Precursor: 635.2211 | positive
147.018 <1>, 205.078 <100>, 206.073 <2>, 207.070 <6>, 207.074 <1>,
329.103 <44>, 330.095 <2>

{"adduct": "[2M+Na]+", "formula": "C14H18N4O2S", "rdbe": "8", "smiles": "Cc1nc2c(s1)CCCC2CNC(=O)Nc1nocc1C", "name": "3-(4-methyl-1,2-oxazol-3-yl)-1-[(2-methyl-4,5,6,7-tetrahydro-1,3-benzothiazol-4-yl)methyl]urea", "instrument": "Bruker timsTOF Pro 2", "collision_energy": "40 eV", "ccs": "257.3"}
